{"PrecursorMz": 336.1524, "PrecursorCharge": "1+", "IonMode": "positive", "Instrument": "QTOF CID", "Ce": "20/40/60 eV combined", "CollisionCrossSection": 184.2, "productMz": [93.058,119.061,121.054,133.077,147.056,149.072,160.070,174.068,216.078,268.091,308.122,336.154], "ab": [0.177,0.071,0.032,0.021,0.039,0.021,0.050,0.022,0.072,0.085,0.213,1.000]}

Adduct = [M+H]+
Formula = C17H19F2N3O2
Smiles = Cc1cc(-c2nc(C(=O)N(CC(F)F)CC3CCC3)co2)ccn1
